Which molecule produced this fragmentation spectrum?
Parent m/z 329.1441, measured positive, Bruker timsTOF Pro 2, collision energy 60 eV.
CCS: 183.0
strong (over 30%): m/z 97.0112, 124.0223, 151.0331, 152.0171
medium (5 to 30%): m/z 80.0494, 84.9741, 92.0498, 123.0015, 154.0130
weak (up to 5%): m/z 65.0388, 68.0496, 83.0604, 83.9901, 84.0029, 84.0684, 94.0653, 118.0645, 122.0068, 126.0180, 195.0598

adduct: [M+H]+
formula: C17H20N4OS
smiles: O=C(c1csc(C2CC2)n1)N1CCN(Cc2ccccn2)CC1
